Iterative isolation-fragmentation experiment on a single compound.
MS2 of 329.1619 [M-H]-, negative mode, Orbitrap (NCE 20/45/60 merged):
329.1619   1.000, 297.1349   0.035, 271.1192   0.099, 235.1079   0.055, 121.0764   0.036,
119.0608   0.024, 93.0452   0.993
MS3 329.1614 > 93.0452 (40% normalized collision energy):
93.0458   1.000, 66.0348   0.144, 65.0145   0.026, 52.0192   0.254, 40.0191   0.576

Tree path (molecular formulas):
C17H21N4O3- -(C12H16N2O3)-> C5H5N2-
{"formula": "C17H22N4O3", "smiles": "COCCOc1cc(CNC(=O)C2CCc3nc[nH]c3C2)ccn1"}
